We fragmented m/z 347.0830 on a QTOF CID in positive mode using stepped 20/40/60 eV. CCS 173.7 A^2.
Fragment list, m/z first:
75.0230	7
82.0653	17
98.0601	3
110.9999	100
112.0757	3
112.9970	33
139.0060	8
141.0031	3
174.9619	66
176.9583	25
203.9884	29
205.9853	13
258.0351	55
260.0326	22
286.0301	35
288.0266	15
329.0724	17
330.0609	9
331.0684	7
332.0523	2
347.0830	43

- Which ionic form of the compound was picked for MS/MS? [M+H]+
- So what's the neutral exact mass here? 346.0754
- Precursor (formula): C14H20ClN2O4S+
- What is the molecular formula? C14H19ClN2O4S
- rdbe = 6
- Which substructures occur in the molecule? amide; alcohol; sulfonamide; benzene ring; piperidine; aryl chloride
- Inferred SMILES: O=C(NCCO)C1CCN(S(=O)(=O)c2ccc(Cl)cc2)CC1
